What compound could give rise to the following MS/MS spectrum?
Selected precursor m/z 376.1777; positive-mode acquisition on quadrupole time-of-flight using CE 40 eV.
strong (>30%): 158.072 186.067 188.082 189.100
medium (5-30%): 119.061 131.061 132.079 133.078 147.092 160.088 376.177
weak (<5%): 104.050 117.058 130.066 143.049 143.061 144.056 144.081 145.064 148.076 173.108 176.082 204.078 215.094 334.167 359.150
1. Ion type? [M+H]+
2. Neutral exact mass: 375.1695
3. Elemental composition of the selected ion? C21H22N5O2+
4. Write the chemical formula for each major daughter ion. 188.082 C10H10N3O+; 186.067 C10H8N3O+; 160.088 C9H10N3+; 158.072 C9H8N3+; 147.092 C9H11N2+
5. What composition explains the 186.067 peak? C10H8N3O+
6. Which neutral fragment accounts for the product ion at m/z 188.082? C11H12N2O
7. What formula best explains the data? C21H21N5O2
8. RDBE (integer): 14
9. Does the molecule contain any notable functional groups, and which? amide, benzene ring, pyridine, pyrazole
10. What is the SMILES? CC(=O)Nc1cccc2c1CCN(C(=O)c1cncc(-c3cnn(C)c3)c1)C2
